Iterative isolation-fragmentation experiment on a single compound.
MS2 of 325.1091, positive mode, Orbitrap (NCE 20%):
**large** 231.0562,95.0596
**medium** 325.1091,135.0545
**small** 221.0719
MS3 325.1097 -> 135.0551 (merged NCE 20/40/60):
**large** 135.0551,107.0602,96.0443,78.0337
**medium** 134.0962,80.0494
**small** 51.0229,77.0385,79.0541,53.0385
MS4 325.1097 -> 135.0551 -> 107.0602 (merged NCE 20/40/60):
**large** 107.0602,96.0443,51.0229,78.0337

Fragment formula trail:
C17H14FN4O2+ -(C10H7FN2O)-> C7H7N2O+ -(CO)-> C6H7N2+
1. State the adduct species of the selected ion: [M+H]+
2. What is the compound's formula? C17H13FN4O2
3. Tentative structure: Fc1ccc(-c2cc(=O)n(CC(=O)Nc3ccccn3)cn2)cc1
